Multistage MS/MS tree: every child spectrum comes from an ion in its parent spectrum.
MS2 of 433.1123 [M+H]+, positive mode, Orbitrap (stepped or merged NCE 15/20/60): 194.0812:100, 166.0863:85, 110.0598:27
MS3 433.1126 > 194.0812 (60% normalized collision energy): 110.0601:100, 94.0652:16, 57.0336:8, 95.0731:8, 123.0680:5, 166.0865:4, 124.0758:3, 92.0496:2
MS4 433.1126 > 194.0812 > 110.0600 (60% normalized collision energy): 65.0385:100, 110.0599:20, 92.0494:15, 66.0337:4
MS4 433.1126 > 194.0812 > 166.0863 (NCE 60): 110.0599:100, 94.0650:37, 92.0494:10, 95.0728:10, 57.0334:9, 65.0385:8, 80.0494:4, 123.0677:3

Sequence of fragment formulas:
C21H26BrN2O3+ -(C11H14BrN)-> C10H12NO3+ -(C4H4O2)-> C6H8NO+
C21H26BrN2O3+ -(C11H14BrN)-> C10H12NO3+ -(CO)-> C9H12NO2+
FORMULA: C21H25BrN2O3
SMILES: Cc1ccn(CC(C)(O)C(=O)N2CCC(c3ccc(Br)cc3)CC2)c(=O)c1
